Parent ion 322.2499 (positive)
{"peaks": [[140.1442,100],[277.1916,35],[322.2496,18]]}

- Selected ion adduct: [M+H]+
- Candidate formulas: C15H32FN3O3 (-0.5 ppm), C16H36NO3P (-2.0 ppm), C18H31N3O2 (+3.1 ppm), C13H32ClN7 (+5.8 ppm), C11H28FN9O (+7.9 ppm); 10 CHNOPSFCl formulas within 10 ppm
- What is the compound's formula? C18H31N3O2
- Annotated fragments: 277.1916 C16H25N2O2+; 140.1442 C9H18N+
- Loss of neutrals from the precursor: C2H7N (dimethylamine or ethylamine) to 277.1916
- Translate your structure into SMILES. CCCCN1CCCCC1C(=O)NCC(c1ccco1)N(C)C
- Which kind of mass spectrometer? Bruker timsTOF Pro 2
- Collision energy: 20 eV
- Collision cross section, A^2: 182.5
